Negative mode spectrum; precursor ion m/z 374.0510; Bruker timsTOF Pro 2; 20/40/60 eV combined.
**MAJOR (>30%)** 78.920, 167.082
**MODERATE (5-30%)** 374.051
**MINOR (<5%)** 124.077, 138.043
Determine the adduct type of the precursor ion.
[M-H]-
Which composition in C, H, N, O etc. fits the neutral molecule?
C17H18BrN3O2
Write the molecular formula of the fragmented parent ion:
C17H17BrN3O2-
Product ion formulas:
167.082 C8H11N2O2-; 138.043 C6H6N2O2-; 78.920 Br-
Which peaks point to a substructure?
78.920 = bromide
SMILES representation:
CNC(=O)C1(NC(=O)c2nc3ccccc3cc2Br)CCCC1
